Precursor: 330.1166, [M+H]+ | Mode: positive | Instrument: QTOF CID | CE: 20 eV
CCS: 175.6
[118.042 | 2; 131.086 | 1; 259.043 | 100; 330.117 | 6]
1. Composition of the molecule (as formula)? C18H19NO3S
2. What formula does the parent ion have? C18H20NO3S+
3. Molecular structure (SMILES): CN(C(=O)c1cccc(CS(=O)(=O)c2ccccc2)c1)C1CC1
